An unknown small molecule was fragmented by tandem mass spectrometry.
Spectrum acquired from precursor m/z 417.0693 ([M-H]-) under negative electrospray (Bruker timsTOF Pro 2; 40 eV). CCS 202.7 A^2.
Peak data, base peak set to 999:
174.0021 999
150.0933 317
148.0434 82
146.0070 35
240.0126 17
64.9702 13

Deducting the [M-H]- adduct from the precursor gives 417.0693 + 1.0073 = 418.0766 Da.
280 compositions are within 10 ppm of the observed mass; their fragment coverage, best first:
C10H19F5N4O4S2 -0.5 ppm, 100%
C18H18N4O4S2 -0.9 ppm, 100%
C12H17F3N4O7S -1.0 ppm, 100%
Equal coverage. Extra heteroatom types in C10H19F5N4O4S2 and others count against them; C18H18N4O4S2 stands (-0.9 ppm, RDBE 12).
Interpreting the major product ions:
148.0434 C5H10NO2S-, loss of C13H7N3O2S
146.0070 C8H4NS-, loss of C10H13N3O4S
Structural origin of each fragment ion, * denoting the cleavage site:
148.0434 *S(=O)(=O)N1CCCCC1
What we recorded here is 5-(piperidine-1-sulfonyl)-N-[4-(1,2,3-thiadiazol-4-yl)phenyl]furan-2-carboxamide, with formula C18H18N4O4S2 and SMILES o1c(C(=O)Nc2ccc(-c3csnn3)cc2)ccc1S(=O)(=O)N1CCCCC1.
